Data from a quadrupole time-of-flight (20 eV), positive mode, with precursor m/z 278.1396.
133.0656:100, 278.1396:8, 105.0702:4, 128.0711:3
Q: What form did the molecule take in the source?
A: [M+H]+
Q: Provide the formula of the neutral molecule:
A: C15H19NO4
Q: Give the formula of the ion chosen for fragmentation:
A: C15H20NO4+
Q: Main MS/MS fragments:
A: 133.0656 C9H9O+, 105.0702 C8H9+
Q: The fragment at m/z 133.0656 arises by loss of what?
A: C6H11NO3
Q: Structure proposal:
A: Cc1cc(C)cc(C(=O)N2CCOC(CC(=O)O)C2)c1
Q: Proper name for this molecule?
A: 2-[4-(3,5-dimethylbenzoyl)morpholin-2-yl]acetic acid
